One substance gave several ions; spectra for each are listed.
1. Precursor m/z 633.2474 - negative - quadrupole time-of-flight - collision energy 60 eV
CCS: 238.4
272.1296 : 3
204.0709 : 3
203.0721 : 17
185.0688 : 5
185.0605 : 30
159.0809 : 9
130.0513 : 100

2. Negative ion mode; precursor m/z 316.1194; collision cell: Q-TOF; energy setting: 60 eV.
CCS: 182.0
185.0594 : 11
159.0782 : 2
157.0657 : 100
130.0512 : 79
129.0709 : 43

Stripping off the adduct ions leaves 317.1273 from 633.2474 as [2M-H]-; 317.1267 from 316.1194 as [M-H]-.
Formula	C17H19NO5
Fragments	from the [M-H]- precursor, 185.0594 C12H9O2-; 157.0657 C11H9O-; 130.0512 C5H8NO3-; 129.0709 C10H9-
Smiles	Cc1ccc2c(CC(=O)N3CCOCC3C(=O)O)coc2c1C
Name	4-[2-(6,7-dimethyl-1-benzofuran-3-yl)acetyl]morpholine-3-carboxylic acid
